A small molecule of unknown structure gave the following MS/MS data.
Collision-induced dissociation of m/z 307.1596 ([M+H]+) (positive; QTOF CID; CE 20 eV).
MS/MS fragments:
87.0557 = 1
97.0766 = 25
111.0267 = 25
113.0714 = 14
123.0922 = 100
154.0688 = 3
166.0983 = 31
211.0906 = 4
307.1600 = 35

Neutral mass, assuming [M+H]+: 307.1596 - 1.0073 = 306.1523 Da.
Neutral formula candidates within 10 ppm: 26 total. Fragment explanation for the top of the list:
C12H23FN4O2S -0.8 ppm, 100%
C13H27N2O2PS -2.5 ppm, 85%
C15H22N4OS +2.9 ppm, 100%
C12H18N8O2 -9.6 ppm, 84%
Candidate C15H22N4OS preferred (+2.9 ppm, RDBE 7); candidates such as C12H23FN4O2S achieve the same coverage only with more heteroatom kinds.
Here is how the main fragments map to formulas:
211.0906 C10H15N2OS+, loss of C5H8N2
166.0983 C8H12N3O+, loss of C7H11NS
123.0922 C7H11N2+, loss of C8H12N2OS
113.0714 C5H9N2O+, loss of C10H14N2S
111.0267 C6H7S+, loss of C9H16N4O
97.0766 C5H9N2+, loss of C10H14N2OS
Substructure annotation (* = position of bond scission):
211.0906 *C(C)NC(=O)N(C)Cc1ccc(C)s1
166.0983 *C(=O)NC(C)c1cnn(C)c1C
123.0922 *C(C)c1cnn(C)c1C
113.0714 *CN(C)C(=O)NC(*)C
Here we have 1-[1-(1,5-dimethyl-1H-pyrazol-4-yl)ethyl]-3-methyl-3-[(5-methylthiophen-2-yl)methyl]urea, C15H22N4OS, whose SMILES is N(C(=O)N(C)Cc1ccc(C)s1)C(C)c1cnn(C)c1C.
